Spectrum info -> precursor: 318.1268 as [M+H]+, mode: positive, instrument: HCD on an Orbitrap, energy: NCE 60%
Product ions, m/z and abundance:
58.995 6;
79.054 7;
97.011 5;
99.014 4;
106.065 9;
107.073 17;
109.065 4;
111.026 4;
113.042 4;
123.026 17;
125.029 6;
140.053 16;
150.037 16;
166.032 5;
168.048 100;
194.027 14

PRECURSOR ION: C16H20N3O2S+
FRAGMENTS: 168.048 C8H10NOS+; 123.026 C7H7S+; 107.073 C7H9N+
FORMULA: C16H19N3O2S
RDBE: 9
GROUPS: amide; urea; benzene ring; thiophene
SMILES: Cc1ccc(NC(=O)Nc2sc(C)c(CC)c2C(N)=O)cc1
NAME: 4-ethyl-5-methyl-2-[(4-toluidinocarbonyl)amino]thiophene-3-carboxamide
